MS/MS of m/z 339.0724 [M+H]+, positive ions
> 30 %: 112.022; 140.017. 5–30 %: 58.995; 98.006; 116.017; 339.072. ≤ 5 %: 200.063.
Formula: C14H12F2N4O2S
Fragments: 112.022 C5H6NS+, 98.006 C4H4NS+
Smiles: FC(F)COc1ncccc1-c1noc(CCc2nccs2)n1
Instrument: Orbitrap ID-X
Collision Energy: stepped or merged NCE 20/30/60
